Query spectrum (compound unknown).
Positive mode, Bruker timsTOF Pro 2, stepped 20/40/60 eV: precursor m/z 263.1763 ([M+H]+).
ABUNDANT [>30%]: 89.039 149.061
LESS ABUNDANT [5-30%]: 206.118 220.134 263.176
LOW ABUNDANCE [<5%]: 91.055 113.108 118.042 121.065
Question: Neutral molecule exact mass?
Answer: 262.1681
Question: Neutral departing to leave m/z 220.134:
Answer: C2H5N
Question: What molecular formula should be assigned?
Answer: C15H22N2O2
Question: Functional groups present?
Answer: amide, methoxy, tertiary amine, benzene ring
Question: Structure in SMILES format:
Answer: COCc1ccc(C(=O)N2CCCN(C)CC2)cc1
Question: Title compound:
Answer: 1-[4-(methoxymethyl)benzoyl]-4-methyl-1,4-diazepane
